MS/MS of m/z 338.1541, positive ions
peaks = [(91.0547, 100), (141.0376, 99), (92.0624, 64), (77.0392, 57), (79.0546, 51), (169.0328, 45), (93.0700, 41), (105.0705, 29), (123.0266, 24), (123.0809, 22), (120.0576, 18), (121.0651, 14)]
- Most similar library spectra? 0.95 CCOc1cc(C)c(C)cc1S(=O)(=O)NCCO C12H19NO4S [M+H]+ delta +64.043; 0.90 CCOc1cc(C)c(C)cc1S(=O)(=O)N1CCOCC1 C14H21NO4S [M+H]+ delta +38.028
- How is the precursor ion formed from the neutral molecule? [M+H]+
- Candidate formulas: C16H23N3O3S (+2.4 ppm), C14H20FN7S (-5.0 ppm), C11H23F4N3O2S (+6.3 ppm), C18H21F2NO3 (-6.3 ppm), C10H23ClF3N5O2 (-7.2 ppm); 47 CHNOPSFCl formulas within 10 ppm
- Assigned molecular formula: C16H23N3O3S
- Looking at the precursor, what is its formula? C16H24N3O3S+
- Key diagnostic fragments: 77.0392 = phenyl
- Proposed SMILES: c1c(C)c(C)cc(OCC)c1S(=O)(=O)NCCCn1ccnc1
- Instrument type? Bruker timsTOF Pro 2
- Energy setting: 60 eV
- Collision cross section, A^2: 180.7
